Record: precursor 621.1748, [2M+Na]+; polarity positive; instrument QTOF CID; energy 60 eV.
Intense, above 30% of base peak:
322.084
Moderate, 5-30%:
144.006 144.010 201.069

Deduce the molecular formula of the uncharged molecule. C12H17N3O4S. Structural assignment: CS(=O)(=O)N1CCCC(NC(=O)c2cccnc2O)C1.
